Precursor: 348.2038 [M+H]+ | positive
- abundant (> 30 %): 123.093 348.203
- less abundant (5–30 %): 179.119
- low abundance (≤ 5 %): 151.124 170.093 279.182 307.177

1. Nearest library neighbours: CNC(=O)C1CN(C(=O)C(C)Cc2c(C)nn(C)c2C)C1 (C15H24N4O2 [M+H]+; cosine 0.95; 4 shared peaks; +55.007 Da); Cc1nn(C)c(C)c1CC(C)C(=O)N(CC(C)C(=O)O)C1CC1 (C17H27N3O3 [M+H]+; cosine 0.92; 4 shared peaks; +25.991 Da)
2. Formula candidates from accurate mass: C17H25N5O3 (+2.3 ppm), C15H27F2N5S (+2.9 ppm), C17H33NO2S2 (+3.6 ppm), C11H27F2N5O5 (-4.3 ppm), C17H25F4N3 (-5.6 ppm); 23 CHNOPSFCl formulas within 10 ppm
3. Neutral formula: C17H25N5O3
4. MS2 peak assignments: 179.119 C10H15N2O+; 123.093 C7H11N2+
5. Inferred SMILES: Cc1noc(COC2CN(C(=O)C(C)Cc3c(C)nn(C)c3C)C2)n1
6. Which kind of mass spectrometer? Bruker timsTOF Pro 2
7. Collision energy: 20/40/60 eV combined
8. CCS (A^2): 174.6
